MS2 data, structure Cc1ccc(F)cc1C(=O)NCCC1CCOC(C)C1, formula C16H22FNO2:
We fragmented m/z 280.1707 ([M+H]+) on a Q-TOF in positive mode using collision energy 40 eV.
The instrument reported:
MZ,rel_int
67.054,3
81.070,4
83.029,5
109.045,76
137.040,100
CCS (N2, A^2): 169.1
